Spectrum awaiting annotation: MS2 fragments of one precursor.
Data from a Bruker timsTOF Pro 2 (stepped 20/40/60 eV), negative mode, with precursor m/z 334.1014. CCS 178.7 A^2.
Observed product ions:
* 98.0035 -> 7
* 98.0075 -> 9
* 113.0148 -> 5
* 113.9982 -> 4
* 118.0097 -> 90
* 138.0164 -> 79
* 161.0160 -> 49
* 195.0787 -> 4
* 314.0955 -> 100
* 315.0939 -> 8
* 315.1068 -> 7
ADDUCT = [M-H]-
FORMULA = C16H15F2N3O3
NAME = (3aR,7aR)-2-(4-cyano-2,6-difluorobenzoyl)-octahydropyrano[3,4-c]pyrrole-7a-carboxamide
SMILES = N#Cc1cc(F)c(C(=O)N2CC3COCCC3(C(N)=O)C2)c(F)c1
